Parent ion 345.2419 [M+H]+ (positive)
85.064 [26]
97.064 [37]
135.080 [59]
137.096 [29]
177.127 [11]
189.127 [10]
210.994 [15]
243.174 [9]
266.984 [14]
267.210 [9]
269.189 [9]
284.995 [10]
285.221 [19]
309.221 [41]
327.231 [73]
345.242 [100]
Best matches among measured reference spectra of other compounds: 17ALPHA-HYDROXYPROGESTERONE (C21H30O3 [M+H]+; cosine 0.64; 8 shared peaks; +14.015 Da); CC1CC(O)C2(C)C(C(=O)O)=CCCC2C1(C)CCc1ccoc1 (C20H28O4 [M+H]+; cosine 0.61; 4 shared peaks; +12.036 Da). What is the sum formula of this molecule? C22H32O3. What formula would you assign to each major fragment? 327.231 C22H31O2+; 309.221 C22H29O+; 285.221 C20H29O+; 177.127 C12H17O+; 137.096 C9H13O+; 135.080 C9H11O+; 97.064 C6H9O+; 85.064 C5H9O+. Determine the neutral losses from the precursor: H2O (water) to 327.231; H4O2 (two waters) to 309.221. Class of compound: Pregnane steroids. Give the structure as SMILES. CC(=O)C1CCC2C3CC(C)C4=CC(=O)CCC4(C)C3C(O)CC12C. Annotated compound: medrysone. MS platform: Orbitrap ID-X. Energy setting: NCE 20%.
